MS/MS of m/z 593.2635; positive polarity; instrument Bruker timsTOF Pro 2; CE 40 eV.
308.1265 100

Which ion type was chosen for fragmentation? [2M+Na]+. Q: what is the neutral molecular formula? C17H19NO3.
